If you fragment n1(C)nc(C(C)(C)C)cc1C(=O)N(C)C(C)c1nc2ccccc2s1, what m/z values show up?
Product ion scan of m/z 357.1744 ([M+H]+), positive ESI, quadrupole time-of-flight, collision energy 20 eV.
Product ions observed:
162.0380 = 100 = C9H8NS+, 357.1750 = 19 = C19H25N4OS+, 196.1451 = 18 = C10H18N3O+, 165.1030 = 7 = C9H13N2O+
Ion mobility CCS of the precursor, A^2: 189.3
